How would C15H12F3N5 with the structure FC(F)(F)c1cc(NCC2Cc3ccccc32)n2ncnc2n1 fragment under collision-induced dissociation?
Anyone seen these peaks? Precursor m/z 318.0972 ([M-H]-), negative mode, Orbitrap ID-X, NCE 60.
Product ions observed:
41.014 9%
66.009 100%
68.995 9% = CF3-
83.036 16%
92.995 22%
132.031 59% = C5H2N5-
134.015 11%
154.022 11% = C6H2F2N3-
160.012 27%
174.015 16%
202.034 57% = C6H3F3N5-
231.067 9% = C14H7N4-
